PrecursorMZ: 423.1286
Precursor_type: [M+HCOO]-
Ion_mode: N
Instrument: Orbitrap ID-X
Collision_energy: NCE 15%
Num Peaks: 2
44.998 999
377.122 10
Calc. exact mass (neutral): 378.1304. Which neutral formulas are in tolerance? C18H17F3N4O2 (+0.1 ppm), C11H25F2N4O4PS (+0.5 ppm), C14H23ClN4O6 (-0.6 ppm), C16H22N6OS2 (+2.0 ppm), C10H24F2N6O3S2 (-4.1 ppm); 64 CHNOPSFCl formulas within 5 ppm. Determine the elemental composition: C18H17F3N4O2. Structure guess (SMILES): Cc1oc(-c2ccccc2)nc1CCNC(=O)c1cn(C)nc1C(F)(F)F.
